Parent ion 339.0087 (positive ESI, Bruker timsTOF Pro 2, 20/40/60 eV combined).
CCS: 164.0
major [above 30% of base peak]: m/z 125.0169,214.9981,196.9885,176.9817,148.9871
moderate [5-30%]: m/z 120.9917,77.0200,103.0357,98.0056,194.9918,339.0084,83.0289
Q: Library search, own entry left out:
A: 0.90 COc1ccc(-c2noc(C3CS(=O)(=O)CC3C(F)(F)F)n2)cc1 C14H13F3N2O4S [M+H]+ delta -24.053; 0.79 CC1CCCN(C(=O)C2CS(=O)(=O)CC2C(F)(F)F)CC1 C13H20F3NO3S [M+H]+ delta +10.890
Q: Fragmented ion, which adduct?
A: [M+H]+
Q: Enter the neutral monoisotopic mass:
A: 338.0007
Q: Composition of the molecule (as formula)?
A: C11H9F3N2O3S2
Q: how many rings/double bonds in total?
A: 7
Q: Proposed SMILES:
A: n1c(-c2ccsc2)noc1C1CS(=O)(=O)CC1C(F)(F)F
